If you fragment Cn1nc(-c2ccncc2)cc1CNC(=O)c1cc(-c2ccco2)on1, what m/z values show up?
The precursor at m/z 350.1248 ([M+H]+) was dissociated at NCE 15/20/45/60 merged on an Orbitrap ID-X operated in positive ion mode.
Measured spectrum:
           peak_mz relative abundance
=====================================
           172.087                458
           173.095                135
           187.098                 46
           215.093                574
           350.124               1000
